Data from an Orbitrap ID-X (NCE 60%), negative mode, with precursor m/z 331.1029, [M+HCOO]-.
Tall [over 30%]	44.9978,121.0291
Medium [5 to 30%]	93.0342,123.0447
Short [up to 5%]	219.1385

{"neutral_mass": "286.1053", "formula": "C13H18O7", "fragments": "123.0447 C7H7O2-; 121.0291 C7H5O2-; 44.9978 CHO2-", "class": "Organooxygen compounds / Carbohydrates and carbohydrate conjugates", "np_class": "Shikimates and Phenylpropanoids > Phenolic acids (C6-C1) > Simple phenolic acids", "groups": "alcohol; glycoside; benzene ring", "smiles": "OCc1ccccc1OC1OC(CO)C(O)C(O)C1O", "name": "salicin", "reported_from": "Salix alba, Salix myrsinifolia, Salix caprea, Salix viminalis and 36 more"}
